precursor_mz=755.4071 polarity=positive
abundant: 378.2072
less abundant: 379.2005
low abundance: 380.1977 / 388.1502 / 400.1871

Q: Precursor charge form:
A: [2M+H]+
Q: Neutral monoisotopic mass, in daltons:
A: 377.1991
Q: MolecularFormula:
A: C24H27NO3
Q: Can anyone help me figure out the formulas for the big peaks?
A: 378.2072 C24H28NO3+
Q: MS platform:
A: Bruker timsTOF Pro 2
Q: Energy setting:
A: 20 eV
Q: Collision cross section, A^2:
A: 279.9
